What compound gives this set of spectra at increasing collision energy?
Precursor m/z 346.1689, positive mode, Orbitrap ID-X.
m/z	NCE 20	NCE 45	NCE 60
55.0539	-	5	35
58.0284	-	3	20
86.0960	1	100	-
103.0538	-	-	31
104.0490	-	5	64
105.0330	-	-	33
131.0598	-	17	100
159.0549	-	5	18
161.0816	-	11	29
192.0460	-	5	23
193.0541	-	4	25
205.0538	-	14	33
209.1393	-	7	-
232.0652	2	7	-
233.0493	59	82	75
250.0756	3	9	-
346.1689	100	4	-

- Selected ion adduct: [M+H]+
- Fragmentation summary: 233.0493 C10H9N4OS+; 205.0538 C9H9N4S+; 193.0541 C8H9N4S+; 192.0460 C8H8N4S+; 161.0816 C8H9N4+; 105.0330 C7H5O+; 104.0490 C7H6N+; 86.0960 C5H12N+
- Empirical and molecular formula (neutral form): C17H23N5OS
- Canonical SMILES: CC1CCCCC1NC(=O)CSc1nnc(-c2ccccc2)n1N
